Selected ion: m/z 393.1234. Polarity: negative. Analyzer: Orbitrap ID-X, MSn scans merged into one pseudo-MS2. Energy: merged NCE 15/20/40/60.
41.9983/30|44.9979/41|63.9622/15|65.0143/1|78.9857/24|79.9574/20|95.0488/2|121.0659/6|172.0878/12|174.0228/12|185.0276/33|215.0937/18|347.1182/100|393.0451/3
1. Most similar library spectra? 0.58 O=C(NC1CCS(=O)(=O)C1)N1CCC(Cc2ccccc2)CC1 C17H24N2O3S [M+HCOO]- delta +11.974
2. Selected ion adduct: [M+HCOO]-
3. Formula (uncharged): C16H20N4O3S
4. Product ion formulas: 347.1182 C16H19N4O3S-, 78.9857 CH3O2S-, 41.9983 CNO-
5. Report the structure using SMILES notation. Cc1cc(NC(=O)NC2(C)CCS(=O)(=O)C2)nn1-c1ccccc1
